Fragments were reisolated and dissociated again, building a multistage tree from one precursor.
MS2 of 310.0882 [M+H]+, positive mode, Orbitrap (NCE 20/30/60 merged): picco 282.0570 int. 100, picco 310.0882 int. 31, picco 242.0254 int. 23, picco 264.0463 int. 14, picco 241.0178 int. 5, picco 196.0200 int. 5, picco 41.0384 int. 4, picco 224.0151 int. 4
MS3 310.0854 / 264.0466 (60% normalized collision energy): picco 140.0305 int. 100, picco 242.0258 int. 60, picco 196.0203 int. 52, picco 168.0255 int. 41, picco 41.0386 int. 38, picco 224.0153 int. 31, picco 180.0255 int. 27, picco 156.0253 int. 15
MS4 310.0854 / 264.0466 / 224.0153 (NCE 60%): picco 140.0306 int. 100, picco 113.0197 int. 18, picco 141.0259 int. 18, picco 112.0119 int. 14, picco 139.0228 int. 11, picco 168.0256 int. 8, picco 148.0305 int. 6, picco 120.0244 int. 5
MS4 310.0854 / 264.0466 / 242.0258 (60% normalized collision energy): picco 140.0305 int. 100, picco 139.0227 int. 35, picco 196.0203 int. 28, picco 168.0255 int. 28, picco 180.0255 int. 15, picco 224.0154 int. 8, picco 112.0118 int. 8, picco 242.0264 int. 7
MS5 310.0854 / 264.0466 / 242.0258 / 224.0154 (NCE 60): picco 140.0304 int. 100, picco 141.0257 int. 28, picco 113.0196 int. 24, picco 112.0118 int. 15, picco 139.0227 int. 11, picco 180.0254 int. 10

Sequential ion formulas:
C15H14F2NO4+, minus C2H6O gives C13H8F2NO3+, minus C3H4 gives C10H4F2NO3+
C15H14F2NO4+, minus C2H6O gives C13H8F2NO3+, minus FH3 gives C13H5FNO3+, minus H2O gives C13H3FNO2+
Which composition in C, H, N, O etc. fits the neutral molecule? C15H13F2NO4
Proposed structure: c12cc(F)c(F)c3c1n(cc(C(=O)OCC)c2=O)C(C)CO3
